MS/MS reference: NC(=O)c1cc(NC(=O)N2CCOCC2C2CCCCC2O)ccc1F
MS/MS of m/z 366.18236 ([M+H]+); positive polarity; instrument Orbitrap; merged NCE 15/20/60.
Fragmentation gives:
mz,intensity,formula
58.06493,30,C3H8N+
86.05979,100,C4H8NO+
168.13831,72,C10H18NO+
186.14888,28,C10H20NO2+
212.12813,33,C11H18NO3+
266.09373,16,C12H13FN3O3+
348.17134,70,C18H23FN3O3+
366.18120,16,C18H25FN3O4+
